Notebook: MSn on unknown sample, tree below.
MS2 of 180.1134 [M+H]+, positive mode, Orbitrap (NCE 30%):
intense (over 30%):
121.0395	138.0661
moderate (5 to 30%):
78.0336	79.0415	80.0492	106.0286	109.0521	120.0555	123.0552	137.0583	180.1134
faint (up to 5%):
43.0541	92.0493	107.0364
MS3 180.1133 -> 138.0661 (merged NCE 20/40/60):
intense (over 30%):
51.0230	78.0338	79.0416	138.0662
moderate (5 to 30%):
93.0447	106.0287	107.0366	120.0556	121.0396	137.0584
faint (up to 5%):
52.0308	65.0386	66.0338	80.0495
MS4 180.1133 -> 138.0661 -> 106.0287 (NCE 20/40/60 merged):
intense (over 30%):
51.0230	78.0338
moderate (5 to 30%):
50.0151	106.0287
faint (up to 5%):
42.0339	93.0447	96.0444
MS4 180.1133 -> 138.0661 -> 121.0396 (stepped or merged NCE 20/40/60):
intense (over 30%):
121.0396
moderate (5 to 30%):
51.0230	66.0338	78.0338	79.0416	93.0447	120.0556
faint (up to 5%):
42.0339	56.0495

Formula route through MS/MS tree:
C9H14N3O+ -(C3H6)-> C6H8N3O+ -(H4N2)-> C6H4NO+
C9H14N3O+ -(C3H6)-> C6H8N3O+ -(H3N)-> C6H5N2O+
Q: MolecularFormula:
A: C9H13N3O
Q: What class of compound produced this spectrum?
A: Pyridines and derivatives / Pyridinecarboxylic acids and derivatives
Q: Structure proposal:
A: c1cc(C(=O)NNC(C)C)ccn1
Q: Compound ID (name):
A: iproniazid
